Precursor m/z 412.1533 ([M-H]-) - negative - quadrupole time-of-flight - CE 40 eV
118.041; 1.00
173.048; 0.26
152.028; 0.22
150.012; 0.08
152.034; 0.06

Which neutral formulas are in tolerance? C21H24ClN5O2 (-3.1 ppm), C19H25F2N3O3S (+5.1 ppm), C13H29Cl2N9S (-9.2 ppm), C15H28ClN3O8 (+9.9 ppm); 132 CHNOPSFCl formulas within 10 ppm
State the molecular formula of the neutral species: C21H24ClN5O2
Propose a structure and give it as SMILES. CC1(C)CN(C(CNC(=O)c2cnn3ccncc23)c2ccc(Cl)cc2)CCO1
